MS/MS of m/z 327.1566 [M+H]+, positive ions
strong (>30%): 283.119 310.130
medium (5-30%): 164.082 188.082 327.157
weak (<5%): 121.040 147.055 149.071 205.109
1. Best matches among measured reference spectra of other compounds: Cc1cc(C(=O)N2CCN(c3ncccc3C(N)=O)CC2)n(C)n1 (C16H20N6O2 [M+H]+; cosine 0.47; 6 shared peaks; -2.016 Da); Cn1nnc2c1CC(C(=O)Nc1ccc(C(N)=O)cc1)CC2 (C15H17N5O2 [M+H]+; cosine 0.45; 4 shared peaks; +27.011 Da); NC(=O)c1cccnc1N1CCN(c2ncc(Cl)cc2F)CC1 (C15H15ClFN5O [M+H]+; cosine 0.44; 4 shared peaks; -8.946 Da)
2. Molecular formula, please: C16H18N6O2
3. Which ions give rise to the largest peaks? 310.130 C16H16N5O2+; 188.082 C10H10N3O+; 164.082 C8H10N3O+; 121.040 C6H5N2O+
4. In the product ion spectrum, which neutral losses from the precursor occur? H3N (ammonia) to 310.130
5. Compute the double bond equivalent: 11
6. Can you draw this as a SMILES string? Cc1ncncc1C(=O)N1CCN(c2ncccc2C(N)=O)CC1
7. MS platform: Orbitrap ID-X
8. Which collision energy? 20% (normalized)
